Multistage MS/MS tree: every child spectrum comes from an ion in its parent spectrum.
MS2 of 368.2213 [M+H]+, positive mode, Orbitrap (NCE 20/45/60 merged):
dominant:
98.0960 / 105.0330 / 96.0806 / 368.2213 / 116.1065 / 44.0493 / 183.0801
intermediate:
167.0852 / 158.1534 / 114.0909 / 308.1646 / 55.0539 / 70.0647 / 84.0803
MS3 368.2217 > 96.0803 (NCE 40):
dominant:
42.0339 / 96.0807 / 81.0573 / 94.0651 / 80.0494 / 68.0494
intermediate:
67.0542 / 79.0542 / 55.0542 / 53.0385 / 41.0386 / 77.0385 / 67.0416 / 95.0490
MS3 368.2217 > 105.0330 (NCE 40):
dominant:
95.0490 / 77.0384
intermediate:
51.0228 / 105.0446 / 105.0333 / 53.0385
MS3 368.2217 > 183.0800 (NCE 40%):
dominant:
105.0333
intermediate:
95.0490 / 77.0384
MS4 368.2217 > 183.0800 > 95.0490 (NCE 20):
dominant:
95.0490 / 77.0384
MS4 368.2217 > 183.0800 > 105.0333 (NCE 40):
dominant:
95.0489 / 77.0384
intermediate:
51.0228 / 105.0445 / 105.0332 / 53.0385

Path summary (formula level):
C23H30NO3+ -(C17H20O3)-> C6H10N+
C23H30NO3+ -(C10H19NO2)-> C13H11O+ -(C7H4)-> C6H7O+
Identify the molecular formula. C23H29NO3
What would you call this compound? Propiverine
Structure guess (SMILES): C(CC)OC(C(=O)OC1CCN(C)CC1)(c1ccccc1)c1ccccc1
